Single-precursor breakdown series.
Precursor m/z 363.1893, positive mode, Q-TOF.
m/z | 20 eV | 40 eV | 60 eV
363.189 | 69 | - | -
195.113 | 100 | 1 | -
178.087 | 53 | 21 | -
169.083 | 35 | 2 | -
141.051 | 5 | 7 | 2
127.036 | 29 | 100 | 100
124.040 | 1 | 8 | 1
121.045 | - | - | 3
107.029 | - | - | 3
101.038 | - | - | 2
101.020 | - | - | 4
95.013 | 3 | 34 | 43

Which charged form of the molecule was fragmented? [M+Na]+. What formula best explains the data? C18H24N6O. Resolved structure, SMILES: c1cnc(N2CCC(C(=O)NC3CCc4nc(C)cn4C3)CC2)nc1. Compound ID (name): N-{2-methyl-5H,6H,7H,8H-imidazo[1,2-a]pyridin-6-yl}-1-(pyrimidin-2-yl)piperidine-4-carboxamide.
